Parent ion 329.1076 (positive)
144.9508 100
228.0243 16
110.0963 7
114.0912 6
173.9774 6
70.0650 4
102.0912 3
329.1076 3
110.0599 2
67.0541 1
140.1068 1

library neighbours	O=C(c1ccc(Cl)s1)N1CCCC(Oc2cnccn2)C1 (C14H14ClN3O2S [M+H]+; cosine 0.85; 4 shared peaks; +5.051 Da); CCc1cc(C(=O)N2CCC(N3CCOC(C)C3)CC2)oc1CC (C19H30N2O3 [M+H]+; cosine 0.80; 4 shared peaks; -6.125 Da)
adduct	[M+H]+
neutral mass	328.1012
formula	C15H21ClN2O2S
fragments	228.0243 C10H11ClNOS+; 173.9774 C6H5ClNOS+; 144.9508 C5H2ClOS+; 114.0912 C6H12NO+; 110.0963 C7H12N+
diagnostic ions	70.0650 = pyrrolinium (proline/pyrrolidine immonium)
smiles	COC1CCN(C2CCN(C(=O)c3ccc(Cl)s3)CC2)C1
instrument	Orbitrap ID-X
collision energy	NCE 45%
